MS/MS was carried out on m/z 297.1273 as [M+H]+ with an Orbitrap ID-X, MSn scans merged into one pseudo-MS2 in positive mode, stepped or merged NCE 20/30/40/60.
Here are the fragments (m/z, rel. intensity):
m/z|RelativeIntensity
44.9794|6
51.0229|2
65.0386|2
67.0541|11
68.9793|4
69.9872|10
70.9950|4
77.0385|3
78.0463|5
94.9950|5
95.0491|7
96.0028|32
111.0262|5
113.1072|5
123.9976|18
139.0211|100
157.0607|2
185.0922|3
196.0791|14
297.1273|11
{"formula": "C14H20N2O3S", "fragments": "139.0211 C7H7OS+, 123.9976 C6H4OS+, 96.0028 C5H4S+", "smiles": "CCc1ccc(C(=O)N2CCCN(CC(=O)O)CC2)s1"}
